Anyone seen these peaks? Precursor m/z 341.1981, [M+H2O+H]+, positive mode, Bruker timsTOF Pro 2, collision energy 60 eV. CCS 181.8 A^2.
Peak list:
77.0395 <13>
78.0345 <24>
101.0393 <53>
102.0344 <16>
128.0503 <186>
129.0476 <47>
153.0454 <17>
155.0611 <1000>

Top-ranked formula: C19H22N4O
Give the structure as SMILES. Cc1cccc2[nH]cc(CCNC(=O)NC(C)c3ccncc3)c12
